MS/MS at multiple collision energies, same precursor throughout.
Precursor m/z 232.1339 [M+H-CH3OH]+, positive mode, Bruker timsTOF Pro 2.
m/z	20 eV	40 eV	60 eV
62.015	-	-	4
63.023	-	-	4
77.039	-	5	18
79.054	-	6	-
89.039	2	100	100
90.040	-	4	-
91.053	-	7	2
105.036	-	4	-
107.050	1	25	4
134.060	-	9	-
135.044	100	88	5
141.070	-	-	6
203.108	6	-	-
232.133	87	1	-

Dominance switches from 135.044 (C8H7O2+) to 89.039 (C7H5+) across the collision energy range.
Give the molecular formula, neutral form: C15H21NO3. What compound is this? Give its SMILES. COC1CCCN(C(=O)c2cccc(CO)c2)CC1. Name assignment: [3-(4-methoxyazepane-1-carbonyl)phenyl]methanol.
